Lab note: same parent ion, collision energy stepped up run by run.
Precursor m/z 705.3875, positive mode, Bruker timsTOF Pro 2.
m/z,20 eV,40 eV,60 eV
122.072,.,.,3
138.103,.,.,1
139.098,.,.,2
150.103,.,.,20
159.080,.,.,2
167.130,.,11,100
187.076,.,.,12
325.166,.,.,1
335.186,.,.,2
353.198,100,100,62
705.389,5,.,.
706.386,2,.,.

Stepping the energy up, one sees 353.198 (C20H25N4O2+) lose its lead to 167.130 (C8H15N4+).
Question: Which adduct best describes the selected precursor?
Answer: [2M+H]+
Question: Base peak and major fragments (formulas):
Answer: 353.198 C20H25N4O2+; 187.076 C12H11O2+; 167.130 C8H15N4+; 150.103 C8H12N3+
Question: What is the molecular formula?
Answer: C20H24N4O2
Question: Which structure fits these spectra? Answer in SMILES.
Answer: Cn1c(CNC(=O)C2CC23CCOc2ccccc23)nnc1C1CCC1
